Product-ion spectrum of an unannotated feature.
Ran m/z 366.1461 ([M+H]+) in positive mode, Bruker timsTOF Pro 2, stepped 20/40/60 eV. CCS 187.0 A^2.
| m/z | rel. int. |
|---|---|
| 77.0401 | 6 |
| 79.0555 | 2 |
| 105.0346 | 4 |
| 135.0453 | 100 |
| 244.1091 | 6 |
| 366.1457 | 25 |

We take [M+H]+, so the intact neutral weighs 366.1461 - 1.0073 = 365.1388 Da.
10 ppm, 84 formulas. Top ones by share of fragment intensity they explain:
C17H20FN3O5 +0.3 ppm, 100%
C18H24NO5P -1.1 ppm, 100%
C20H19N3O4 +3.5 ppm, 100%
Result: C20H19N3O4 (+3.5 ppm, RDBE 13). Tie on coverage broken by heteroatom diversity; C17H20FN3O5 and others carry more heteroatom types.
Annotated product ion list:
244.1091 C13H14N3O2+, loss of C7H6O2
135.0453 C8H7O2+, loss of C12H13N3O2; methylenedioxybenzyl or methoxybenzoyl
105.0346 C7H5O+, loss of C13H15N3O3
77.0401 C6H5+, loss of C14H15N3O4; phenyl
Give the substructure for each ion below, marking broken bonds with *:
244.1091 *CNc1nccn(-c2ccccc2OCC)c1=O
135.0453 *Cc1ccc2c(c1)OCO2
105.0346 *COc1ccccc1*
77.0401 *c1ccccc1*
Conclusion: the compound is c1ccc(-n2ccnc(NCc3ccc4c(c3)OCO4)c2=O)c(OCC)c1, formula C20H19N3O4.
